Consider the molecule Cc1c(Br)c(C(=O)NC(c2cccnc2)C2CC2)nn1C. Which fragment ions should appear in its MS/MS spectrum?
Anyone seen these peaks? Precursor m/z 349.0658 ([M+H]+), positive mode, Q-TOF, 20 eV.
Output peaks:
strong (>30%): 132.0812 [C9H10N+] 349.0663 [C15H18BrN4O+]
medium (5-30%): 130.0659 [C9H8N+] 200.9662 [C6H6BrN2O+]
weak (<5%): 117.0575 [C8H7N+] 217.9930 [C6H9BrN3O+]
CCS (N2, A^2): 180.4
